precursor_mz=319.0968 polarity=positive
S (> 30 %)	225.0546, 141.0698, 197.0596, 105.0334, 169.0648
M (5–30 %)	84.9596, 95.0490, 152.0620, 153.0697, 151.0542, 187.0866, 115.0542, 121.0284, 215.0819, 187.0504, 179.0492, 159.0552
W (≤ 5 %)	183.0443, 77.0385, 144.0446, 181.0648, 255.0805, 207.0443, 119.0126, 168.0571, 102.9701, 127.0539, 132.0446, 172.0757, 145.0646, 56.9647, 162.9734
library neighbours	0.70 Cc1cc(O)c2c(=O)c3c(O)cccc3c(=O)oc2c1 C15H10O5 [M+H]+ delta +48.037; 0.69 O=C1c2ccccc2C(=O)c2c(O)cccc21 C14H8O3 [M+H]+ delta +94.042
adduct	[M+H]+
formula	C20H14O4
class	Benzofuranones
name	phenolphthalein
smiles	Oc1ccc(C2(c3ccc(O)cc3)OC(=O)c3ccccc32)cc1
instrument	Orbitrap ID-X
collision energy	NCE 60
